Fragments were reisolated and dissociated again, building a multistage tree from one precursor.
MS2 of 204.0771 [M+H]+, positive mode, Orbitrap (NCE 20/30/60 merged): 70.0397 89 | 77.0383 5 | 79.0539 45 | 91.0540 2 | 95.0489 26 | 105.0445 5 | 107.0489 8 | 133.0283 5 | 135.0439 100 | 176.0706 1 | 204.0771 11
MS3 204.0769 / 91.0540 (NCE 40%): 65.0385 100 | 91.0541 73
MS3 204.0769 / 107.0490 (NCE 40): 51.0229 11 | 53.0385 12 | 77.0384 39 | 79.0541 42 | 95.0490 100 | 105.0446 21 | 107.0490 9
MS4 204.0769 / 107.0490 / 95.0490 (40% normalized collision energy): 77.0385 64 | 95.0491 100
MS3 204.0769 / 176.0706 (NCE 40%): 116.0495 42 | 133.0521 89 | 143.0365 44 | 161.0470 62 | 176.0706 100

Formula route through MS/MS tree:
C10H10N3O2+, minus C3H3N3O2 gives C7H7+
C10H10N3O2+, minus C3H3N3O gives C7H7O+, minus C gives C6H7O+
C10H10N3O2+, minus N2 gives C10H10NO2+
MolecularFormula: C10H9N3O2. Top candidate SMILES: O=C(O)c1ccccc1Cn1cncn1.
